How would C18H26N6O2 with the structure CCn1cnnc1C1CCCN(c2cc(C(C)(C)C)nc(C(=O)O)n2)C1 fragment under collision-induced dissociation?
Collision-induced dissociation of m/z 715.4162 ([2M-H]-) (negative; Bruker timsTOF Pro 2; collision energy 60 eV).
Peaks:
357.2054 = 466, 313.2159 = 80, 285.1840 = 999, 150.1038 = 84
CCS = 265.9
